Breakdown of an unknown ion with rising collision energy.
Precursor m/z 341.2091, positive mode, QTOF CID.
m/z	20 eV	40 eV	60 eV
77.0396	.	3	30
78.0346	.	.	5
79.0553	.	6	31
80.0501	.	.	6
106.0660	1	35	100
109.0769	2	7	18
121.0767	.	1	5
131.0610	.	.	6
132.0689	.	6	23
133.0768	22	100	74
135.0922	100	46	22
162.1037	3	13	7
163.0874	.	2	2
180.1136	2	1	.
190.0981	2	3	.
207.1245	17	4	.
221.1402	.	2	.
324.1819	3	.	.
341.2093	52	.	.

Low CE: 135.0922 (C8H11N2+) most intense. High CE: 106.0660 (C7H8N+) most intense.
ADDUCT	[M+H]+
FRAGMENTS	207.1245 C10H15N4O+, 162.1037 C9H12N3+, 135.0922 C8H11N2+, 133.0768 C8H9N2+, 132.0689 C8H8N2+, 109.0769 C6H9N2+, 106.0660 C7H8N+
FORMULA	C18H24N6O
SMILES	Cc1c(C2CN(Cc3cnc(C4CC4)nc3)CC2C(N)=O)cnn1C
NAME	(3R,4S)-1-[(2-cyclopropylpyrimidin-5-yl)methyl]-4-(1,5-dimethyl-1H-pyrazol-4-yl)pyrrolidine-3-carboxamide
